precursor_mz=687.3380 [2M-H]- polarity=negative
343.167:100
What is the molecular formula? C19H24N2O4
Instrument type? Bruker timsTOF Pro 2
Which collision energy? 20 eV
Collision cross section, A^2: 264.1
